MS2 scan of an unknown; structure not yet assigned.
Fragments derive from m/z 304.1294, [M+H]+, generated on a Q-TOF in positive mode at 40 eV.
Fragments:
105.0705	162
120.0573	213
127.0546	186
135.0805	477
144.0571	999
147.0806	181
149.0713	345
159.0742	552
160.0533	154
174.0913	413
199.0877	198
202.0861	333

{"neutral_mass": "303.1219", "precursor_ion": "C15H18N3O4+", "formula": "C15H17N3O4", "name": "5-(3-methoxyphenyl)-1-(5-methyl-1,2,4-oxadiazole-3-carbonyl)pyrrolidin-3-ol", "smiles": "C(=O)(c1noc(C)n1)N1CC(O)CC1c1cccc(OC)c1"}
